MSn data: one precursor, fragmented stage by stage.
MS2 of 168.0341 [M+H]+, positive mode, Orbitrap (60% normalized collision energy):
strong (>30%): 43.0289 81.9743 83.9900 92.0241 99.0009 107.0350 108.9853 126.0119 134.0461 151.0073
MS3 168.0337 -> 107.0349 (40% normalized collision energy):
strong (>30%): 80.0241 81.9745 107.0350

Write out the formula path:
C5H6N5S+ -(CH3NS)-> C4H3N4+
1. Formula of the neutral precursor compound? C5H5N5S
2. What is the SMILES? Nc1nc(S)c2[nH]cnc2n1
3. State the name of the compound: 6-Thioguanine
